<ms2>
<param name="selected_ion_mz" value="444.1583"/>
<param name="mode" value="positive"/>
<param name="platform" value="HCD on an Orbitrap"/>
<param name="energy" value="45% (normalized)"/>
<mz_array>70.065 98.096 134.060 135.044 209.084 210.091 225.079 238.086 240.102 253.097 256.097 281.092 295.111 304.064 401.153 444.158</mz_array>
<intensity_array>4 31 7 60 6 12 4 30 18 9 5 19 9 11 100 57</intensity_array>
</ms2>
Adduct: [M+H]+
Precursor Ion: C22H26N3O5S+
Fragments: 281.092 C16H13N2O3+; 253.097 C15H13N2O2+; 98.096 C6H12N+; 70.065 C4H8N+
Formula: C22H25N3O5S
Groups: methoxy; sulfonamide; benzene ring
Name: 1-{2-METHOXY-5-[5-(2-METHOXYPHENYL)-1,3,4-OXADIAZOL-2-YL]BENZENESULFONYL}AZEPANE
Smiles: COc1ccccc1-c1nnc(-c2ccc(OC)c(S(=O)(=O)N3CCCCCC3)c2)o1
